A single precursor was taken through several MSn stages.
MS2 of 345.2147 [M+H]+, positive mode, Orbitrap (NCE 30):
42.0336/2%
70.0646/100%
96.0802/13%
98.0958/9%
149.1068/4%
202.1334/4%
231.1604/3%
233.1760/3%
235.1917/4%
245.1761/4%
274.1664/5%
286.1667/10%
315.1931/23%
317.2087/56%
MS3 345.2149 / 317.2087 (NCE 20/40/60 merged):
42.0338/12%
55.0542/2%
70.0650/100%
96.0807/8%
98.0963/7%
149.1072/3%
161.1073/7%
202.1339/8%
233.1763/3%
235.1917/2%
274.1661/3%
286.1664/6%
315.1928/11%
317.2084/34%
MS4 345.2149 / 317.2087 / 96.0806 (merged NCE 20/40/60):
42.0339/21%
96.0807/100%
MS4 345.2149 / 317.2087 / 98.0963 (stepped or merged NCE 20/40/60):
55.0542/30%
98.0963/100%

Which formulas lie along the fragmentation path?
C16H25N8O+, minus N2 gives C16H25N6O+, minus C10H15N5O gives C6H10N+
C16H25N8O+, minus N2 gives C16H25N6O+, minus C10H13N5O gives C6H12N+
FORMULA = C16H24N8O
SMILES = N1(C)CCC(c2nc(C)n3c2CN(C(=O)Cn2cnnn2)CC3)CC1
